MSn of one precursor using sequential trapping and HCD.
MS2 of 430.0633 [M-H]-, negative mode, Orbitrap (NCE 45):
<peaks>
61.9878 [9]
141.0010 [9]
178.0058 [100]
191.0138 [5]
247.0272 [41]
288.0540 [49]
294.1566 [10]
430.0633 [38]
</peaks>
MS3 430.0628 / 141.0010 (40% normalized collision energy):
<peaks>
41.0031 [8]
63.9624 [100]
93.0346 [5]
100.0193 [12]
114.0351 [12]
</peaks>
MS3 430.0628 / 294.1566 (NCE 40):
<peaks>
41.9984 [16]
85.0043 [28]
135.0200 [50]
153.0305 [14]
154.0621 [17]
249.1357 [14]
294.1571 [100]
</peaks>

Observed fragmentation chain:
C20H17ClN3O4S-, minus C14H12ClN3O2 gives C6H5O2S-
Question: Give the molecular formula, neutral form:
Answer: C20H18ClN3O4S
Question: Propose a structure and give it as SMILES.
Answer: O=C(c1cc(=O)[nH]c2ccc(Cl)cc12)N1CCN(S(=O)(=O)c2ccccc2)CC1
